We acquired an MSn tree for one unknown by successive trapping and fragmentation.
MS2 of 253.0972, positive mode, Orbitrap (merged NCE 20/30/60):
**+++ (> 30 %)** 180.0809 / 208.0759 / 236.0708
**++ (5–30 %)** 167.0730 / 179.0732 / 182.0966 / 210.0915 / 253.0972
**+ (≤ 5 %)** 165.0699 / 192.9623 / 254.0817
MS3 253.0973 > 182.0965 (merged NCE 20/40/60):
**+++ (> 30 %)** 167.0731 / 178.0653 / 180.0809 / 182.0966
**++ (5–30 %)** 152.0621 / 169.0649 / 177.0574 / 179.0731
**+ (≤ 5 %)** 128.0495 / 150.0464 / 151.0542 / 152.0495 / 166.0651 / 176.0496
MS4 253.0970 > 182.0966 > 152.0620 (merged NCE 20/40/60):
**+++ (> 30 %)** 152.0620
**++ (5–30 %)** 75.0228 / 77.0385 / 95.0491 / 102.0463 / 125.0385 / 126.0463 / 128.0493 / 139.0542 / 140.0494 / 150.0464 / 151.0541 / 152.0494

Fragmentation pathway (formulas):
C15H13N2O2+ -(C2HNO2)-> C13H12N+ -(CH4N)-> C12H8+
Fragmented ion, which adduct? [M+H]+. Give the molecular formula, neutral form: C15H12N2O2. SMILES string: NC(=O)N1c2ccccc2CC(=O)c2ccccc21. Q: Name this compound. Oxcarbazepine.
